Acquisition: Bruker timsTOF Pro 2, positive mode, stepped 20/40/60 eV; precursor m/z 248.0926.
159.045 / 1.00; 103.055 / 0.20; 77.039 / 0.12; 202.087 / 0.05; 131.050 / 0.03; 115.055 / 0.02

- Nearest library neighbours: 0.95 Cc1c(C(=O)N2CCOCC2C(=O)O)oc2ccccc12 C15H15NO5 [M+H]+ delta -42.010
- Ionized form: [M+H]+
- Elemental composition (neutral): C13H13NO4
- Give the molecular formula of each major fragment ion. 202.087 C12H12NO2+; 159.045 C10H7O2+; 103.055 C8H7+; 77.039 C6H5+
- Moieties: carboxylic acid, amide, benzene ring, furan
- Can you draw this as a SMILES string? Cc1c(C(=O)NC(C)C(=O)O)oc2ccccc12
